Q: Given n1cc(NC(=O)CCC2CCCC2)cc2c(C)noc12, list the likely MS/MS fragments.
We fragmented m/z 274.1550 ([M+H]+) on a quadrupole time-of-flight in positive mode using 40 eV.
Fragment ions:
abundant (> 30 %) | 81.0451	109.0400	150.0669 [C7H8N3O+]
less abundant (5–30 %) | 79.0546 [C6H7+]	93.0454 [C5H5N2+]	95.0609	122.0720 [C6H8N3+]	123.0558	274.1556 [C15H20N3O2+]
low abundance (≤ 5 %) | 82.0292 [C4H4NO+]	107.0857 [C8H11+]	205.1337
Ion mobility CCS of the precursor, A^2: 174.7
